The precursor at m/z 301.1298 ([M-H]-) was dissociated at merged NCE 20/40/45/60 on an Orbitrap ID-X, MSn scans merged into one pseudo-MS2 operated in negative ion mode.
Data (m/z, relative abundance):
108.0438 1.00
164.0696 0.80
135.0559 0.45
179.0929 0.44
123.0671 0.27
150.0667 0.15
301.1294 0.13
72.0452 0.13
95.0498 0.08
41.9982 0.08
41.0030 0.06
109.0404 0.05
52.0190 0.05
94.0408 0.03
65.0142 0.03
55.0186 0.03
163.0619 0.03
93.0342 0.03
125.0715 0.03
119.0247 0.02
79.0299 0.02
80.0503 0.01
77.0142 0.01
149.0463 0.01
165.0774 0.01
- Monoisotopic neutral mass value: 302.1379
- Annotated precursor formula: C15H17N4O3-
- What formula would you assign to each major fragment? 179.0929 C8H11N4O-; 164.0696 C7H8N4O-; 135.0559 C7H7N2O-; 123.0671 C5H7N4-; 108.0438 C4H4N4-
- m/z 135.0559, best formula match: C7H7N2O-
- Which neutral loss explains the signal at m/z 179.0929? C7H6O2
- Fingerprint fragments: 41.9982 = cyanate
- What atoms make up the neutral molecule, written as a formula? C15H18N4O3
- Hydrogen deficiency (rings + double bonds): 9
- Detected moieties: amide, lactam, furan, pyrazole
- Assigned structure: Cc1cc(C(=O)Nc2nn(C)c3c2CC(C)C(=O)N3)c(C)o1
